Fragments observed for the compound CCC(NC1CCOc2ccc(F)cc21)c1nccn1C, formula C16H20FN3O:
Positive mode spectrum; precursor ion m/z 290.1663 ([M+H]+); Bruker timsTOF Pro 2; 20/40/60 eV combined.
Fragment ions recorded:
HIGH (above 30% of base peak) at m/z 123.092	151.056 [C9H8FO+].
MID (5-30%) at m/z 77.039	83.061 [C4H7N2+]	103.055 [C8H7+]	123.061 [C8H8F+]	140.119 [C7H14N3+].
LOW (below 5%) at m/z 95.061 [C5H7N2+].
